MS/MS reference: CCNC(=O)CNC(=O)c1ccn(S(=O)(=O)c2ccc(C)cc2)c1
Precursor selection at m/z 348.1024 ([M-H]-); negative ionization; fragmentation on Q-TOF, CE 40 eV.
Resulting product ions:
63.9626; 4 O2S-,
101.0729; 25 C4H9N2O-,
127.0518; 100 C5H7N2O2-,
149.0364; 8 C7H5N2O2-,
156.0811; 47,
194.0949; 12 C9H12N3O2-,
220.0412; 18,
220.0451; 11 C11H10NO2S-
CCS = 187.9
